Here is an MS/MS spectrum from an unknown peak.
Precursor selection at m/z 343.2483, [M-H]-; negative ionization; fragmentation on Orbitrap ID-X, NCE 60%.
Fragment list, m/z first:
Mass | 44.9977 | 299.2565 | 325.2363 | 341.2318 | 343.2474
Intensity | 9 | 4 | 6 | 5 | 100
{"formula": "C19H36O5", "name": "bempedoic acid", "smiles": "CC(C)(CCCCCC(O)CCCCCC(C)(C)C(=O)O)C(=O)O"}
